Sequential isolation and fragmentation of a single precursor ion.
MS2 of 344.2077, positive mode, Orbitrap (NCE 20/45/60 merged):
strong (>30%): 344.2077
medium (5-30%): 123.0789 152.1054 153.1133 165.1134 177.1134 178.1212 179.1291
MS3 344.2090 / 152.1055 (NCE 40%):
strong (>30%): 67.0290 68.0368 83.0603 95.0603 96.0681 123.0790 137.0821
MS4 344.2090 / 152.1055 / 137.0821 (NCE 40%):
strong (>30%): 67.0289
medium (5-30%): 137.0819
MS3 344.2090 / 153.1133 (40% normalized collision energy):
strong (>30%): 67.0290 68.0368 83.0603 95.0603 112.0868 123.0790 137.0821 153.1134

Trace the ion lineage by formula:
C18H26N5O2+, minus C11H14NO2 gives C7H12N4+, minus CH3 gives C6H9N4+
C18H26N5O2+, minus C11H13NO2 gives C7H13N4+
Which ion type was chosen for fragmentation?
[M+H]+
Which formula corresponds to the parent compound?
C18H25N5O2
SMILES:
Cc1nc(NCCNC(=O)C(C)Oc2ccccc2)cc(N(C)C)n1
